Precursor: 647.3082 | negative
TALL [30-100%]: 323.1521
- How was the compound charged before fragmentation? [2M-H]-
- what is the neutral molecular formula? C18H20N4O2
- For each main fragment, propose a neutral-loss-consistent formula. 323.1521 C18H19N4O2-
- Instrument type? Bruker timsTOF Pro 2
- Energy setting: stepped 20/40/60 eV
- Collision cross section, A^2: 242.8
